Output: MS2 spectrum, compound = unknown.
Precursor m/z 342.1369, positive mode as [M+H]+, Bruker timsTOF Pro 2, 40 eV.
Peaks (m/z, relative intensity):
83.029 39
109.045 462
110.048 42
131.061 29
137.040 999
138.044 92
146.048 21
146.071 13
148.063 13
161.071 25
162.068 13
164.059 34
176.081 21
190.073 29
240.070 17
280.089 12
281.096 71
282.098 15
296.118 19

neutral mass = 341.1288
precursor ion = C17H17FN5O2+
fragments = 137.040 C8H6FO+; 109.045 C7H6F+
diagnostic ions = 109.045 = fluorobenzyl
formula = C17H16FN5O2
rdbe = 12
groups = amide; methoxy; benzene ring; aryl fluoride
smiles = COc1ccc(NC(=O)c2ccc(C)c(F)c2)cc1-n1nnnc1C
